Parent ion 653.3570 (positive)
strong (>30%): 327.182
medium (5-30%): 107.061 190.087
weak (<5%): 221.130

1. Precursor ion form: [2M+H]+
2. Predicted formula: C18H22N4O2
3. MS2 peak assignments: 327.182 C18H23N4O2+; 190.087 C11H12NO2+; 107.061 C6H7N2+
4. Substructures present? amide, aniline nitrogen, benzene ring, pyridine, morpholine
5. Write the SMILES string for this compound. c1cc(CN(C)C(=O)c2ccc(N3CCOCC3)cc2)cnc1N
6. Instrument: Bruker timsTOF Pro 2
7. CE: 20/40/60 eV combined
8. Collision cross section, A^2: 264.2
